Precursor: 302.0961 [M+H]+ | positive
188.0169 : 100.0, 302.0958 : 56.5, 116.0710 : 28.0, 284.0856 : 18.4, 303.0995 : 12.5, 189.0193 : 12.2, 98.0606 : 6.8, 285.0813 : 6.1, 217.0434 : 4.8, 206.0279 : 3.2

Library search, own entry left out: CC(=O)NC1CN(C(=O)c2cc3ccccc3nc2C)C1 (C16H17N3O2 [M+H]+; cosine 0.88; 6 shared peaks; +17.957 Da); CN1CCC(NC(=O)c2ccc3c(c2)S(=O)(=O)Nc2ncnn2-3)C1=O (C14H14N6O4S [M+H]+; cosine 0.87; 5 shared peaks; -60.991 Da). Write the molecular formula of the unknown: C15H15N3O2S. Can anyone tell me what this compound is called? 2-[1-(5-phenyl-1,3-thiazole-4-carbonyl)azetidin-3-yl]acetamide. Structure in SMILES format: NC(=O)CC1CN(C(=O)c2ncsc2-c2ccccc2)C1. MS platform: Bruker timsTOF Pro 2. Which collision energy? 20 eV. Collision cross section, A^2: 167.4.
